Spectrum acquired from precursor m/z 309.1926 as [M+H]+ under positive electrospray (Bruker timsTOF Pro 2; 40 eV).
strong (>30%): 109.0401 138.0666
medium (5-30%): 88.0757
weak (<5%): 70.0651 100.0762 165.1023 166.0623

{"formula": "C15H24N4O3", "groups": "amide; morpholine; pyrazole", "name": "1-tert-butyl-5-methyl-N-[2-(morpholin-4-yl)-2-oxoethyl]-1H-pyrazole-3-carboxamide", "smiles": "N(CC(=O)N1CCOCC1)C(=O)c1cc(C)n(C(C)(C)C)n1"}
